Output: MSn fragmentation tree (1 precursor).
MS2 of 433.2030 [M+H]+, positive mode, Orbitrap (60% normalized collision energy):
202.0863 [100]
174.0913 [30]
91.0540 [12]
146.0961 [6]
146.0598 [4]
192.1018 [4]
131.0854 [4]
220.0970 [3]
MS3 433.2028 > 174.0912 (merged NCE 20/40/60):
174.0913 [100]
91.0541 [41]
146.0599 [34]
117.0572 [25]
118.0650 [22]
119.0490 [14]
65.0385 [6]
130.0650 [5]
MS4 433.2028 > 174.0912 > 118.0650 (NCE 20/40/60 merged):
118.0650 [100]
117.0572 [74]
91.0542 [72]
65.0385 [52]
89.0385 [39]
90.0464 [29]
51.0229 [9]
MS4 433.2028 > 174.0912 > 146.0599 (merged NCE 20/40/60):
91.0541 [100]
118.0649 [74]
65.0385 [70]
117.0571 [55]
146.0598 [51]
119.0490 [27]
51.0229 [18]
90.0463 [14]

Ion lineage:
C25H26FN4O2+ -(C14H14FN3O)-> C11H12NO+ -(C3H4O)-> C8H8N+
C25H26FN4O2+ -(C14H14FN3O)-> C11H12NO+ -(C2H4)-> C9H8NO+
Formula: C25H25FN4O2
Smiles: Cc1ccc(C(=O)N2CCCn3nc(-c4ccc(F)cc4)cc3C2)cc1N1CCCC1=O
